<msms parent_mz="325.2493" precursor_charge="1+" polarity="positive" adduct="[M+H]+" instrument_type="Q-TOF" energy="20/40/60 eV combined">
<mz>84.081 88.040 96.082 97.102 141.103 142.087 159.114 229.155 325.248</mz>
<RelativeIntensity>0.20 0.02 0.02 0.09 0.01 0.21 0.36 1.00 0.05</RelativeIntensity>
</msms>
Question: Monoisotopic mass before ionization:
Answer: 324.2413
Question: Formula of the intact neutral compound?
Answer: C18H32N2O3
Question: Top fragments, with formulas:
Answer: 229.155 C11H21N2O3+; 159.114 C7H15N2O2+; 142.087 C7H12NO2+; 97.102 C7H13+; 84.081 C5H10N+
Question: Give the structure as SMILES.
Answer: CC(C)C(=O)NC1CCN(C(=O)COC2CCCCC2C)CC1
